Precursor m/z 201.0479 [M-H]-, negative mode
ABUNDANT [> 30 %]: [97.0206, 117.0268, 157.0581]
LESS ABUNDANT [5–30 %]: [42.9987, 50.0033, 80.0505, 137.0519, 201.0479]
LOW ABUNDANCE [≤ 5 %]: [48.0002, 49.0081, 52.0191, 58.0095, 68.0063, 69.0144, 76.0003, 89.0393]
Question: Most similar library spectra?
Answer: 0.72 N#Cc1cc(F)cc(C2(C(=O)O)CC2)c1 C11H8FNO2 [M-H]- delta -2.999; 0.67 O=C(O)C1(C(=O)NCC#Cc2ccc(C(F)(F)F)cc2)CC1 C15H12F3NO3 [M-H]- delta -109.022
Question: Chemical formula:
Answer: C8H8F2N2O2
Question: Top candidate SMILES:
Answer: O=C(O)c1cn(C2CC2)nc1C(F)F
Question: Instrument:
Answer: Orbitrap ID-X, MSn scans merged into one pseudo-MS2
Question: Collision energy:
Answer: NCE 15/20/40/60 merged
